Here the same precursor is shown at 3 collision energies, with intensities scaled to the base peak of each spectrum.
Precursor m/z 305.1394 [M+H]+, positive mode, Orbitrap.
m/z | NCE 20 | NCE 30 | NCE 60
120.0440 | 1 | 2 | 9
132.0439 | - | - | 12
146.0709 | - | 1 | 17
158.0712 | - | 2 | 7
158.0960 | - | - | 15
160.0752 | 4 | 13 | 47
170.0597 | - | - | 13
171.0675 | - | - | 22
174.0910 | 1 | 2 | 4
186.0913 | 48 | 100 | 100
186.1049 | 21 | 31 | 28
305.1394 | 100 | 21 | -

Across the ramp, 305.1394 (C18H17N4O+) is the base peak at the low end and 186.0913 (C12H12NO+) at the high end.
{"fragments": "186.0913 C12H12NO+; 170.0597 C11H8NO+; 160.0752 C10H10NO+; 158.0960 C11H12N+; 146.0709 C8H8N3+; 132.0439 C8H6NO+", "formula": "C18H16N4O", "smiles": "N#Cc1ccc(N2CCCC(c3nc4ccccc4o3)C2)nc1", "name": "6-[3-(1,3-Benzoxazol-2-yl)piperidin-1-yl]pyridine-3-carbonitrile"}
